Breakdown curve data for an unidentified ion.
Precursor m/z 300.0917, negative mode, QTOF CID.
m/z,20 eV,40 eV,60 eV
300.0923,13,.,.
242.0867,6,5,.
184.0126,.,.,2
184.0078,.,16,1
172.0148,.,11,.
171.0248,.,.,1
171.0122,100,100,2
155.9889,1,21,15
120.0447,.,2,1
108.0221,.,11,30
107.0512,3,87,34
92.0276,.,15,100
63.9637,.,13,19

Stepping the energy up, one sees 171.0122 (C7H7O3S-) lose its lead to 92.0276 (C6H4O-).
Adduct: [M-H]-
Formula: C13H19NO5S
Smiles: COc1ccc(S(=O)(=O)N(CC(=O)O)CC(C)C)cc1
